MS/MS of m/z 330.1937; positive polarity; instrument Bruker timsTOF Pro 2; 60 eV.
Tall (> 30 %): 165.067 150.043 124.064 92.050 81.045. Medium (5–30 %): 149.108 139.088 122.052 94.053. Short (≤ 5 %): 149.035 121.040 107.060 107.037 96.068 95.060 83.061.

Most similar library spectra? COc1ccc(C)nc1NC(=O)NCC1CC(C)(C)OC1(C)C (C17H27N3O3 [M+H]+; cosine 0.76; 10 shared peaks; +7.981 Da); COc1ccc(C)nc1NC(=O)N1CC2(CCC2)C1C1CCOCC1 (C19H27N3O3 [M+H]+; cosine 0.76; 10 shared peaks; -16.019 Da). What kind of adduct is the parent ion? [M+H]+. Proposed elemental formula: C17H23N5O2. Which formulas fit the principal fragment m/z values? 165.067 C8H9N2O2+; 149.108 C9H13N2+; 94.053 C5H6N2+; 92.050 C6H6N+; 81.045 C4H5N2+. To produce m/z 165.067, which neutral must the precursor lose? C9H15N3. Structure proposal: COc1ccc(C)nc1NC(=O)NCc1ccn(C2CCCC2)n1.
